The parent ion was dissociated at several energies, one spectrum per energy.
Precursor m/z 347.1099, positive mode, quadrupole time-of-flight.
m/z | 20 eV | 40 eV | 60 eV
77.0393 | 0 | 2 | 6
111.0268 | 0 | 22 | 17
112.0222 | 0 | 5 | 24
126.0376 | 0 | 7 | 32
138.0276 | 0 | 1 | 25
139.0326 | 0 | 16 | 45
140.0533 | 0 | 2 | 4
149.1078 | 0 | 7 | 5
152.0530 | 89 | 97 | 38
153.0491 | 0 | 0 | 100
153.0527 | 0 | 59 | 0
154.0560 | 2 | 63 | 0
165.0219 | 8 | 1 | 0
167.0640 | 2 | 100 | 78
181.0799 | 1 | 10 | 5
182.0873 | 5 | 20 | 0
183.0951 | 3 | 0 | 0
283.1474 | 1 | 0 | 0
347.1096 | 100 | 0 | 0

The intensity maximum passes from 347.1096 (C14H23N2O4S2+) at low energy to 153.0491 (C7H9N2S+) at high energy.
1. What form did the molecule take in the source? [M+H]+
2. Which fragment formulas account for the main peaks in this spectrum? 182.0873 C9H14N2S+; 167.0640 C8H11N2S+; 154.0560 C7H10N2S+; 153.0491 C7H9N2S+; 152.0530 C8H10NS+; 139.0326 C6H7N2S+; 126.0376 C6H8NS+; 112.0222 C5H6NS+
3. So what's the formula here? C14H22N2O4S2
4. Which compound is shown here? methyl 2-methyl-3-[methyl(2-methyl-4,5,6,7-tetrahydro-1,3-benzothiazol-7-yl)sulfamoyl]propanoate
5. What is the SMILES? COC(=O)C(C)CS(=O)(=O)N(C)C1CCCc2nc(C)sc21
